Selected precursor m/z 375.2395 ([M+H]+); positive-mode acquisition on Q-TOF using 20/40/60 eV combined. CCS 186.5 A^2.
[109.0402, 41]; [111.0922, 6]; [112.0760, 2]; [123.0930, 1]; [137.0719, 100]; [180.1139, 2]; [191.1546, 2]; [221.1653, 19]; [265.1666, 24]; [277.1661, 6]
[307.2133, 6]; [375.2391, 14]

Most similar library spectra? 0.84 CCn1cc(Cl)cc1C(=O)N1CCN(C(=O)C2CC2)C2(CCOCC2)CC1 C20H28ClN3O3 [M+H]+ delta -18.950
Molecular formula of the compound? C20H30N4O3
What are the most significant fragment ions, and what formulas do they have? 265.1666 C13H21N4O2+; 137.0719 C7H9N2O+; 109.0402 C5H5N2O+
Structure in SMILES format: CCn1ncc(C(=O)N2CCN(C(=O)C3CC3)C3(CCOCC3)CC2)c1C
